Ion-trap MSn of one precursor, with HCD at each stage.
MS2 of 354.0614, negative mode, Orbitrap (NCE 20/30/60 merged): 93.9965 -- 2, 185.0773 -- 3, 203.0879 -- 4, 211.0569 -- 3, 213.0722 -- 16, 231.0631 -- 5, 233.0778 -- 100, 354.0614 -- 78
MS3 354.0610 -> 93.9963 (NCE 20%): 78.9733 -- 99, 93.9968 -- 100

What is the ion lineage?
C16H14F2NO4S- -(C15H10F2O2)-> CH4NO2S-
{"adduct": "[M-H]-", "formula": "C16H15F2NO4S", "smiles": "CC(C(=O)NS(C)(=O)=O)c1ccc(-c2ccc(O)c(F)c2)c(F)c1"}
